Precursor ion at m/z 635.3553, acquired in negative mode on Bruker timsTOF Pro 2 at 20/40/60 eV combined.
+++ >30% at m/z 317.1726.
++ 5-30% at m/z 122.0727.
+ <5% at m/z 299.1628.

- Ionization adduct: [2M-H]-
- Candidate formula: C15H22N6O2
- Functional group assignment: amide; pyrazole
- What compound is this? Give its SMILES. CCn1cc(C(=O)NCC2CCC(c3nc(C)n[nH]3)O2)c(C)n1
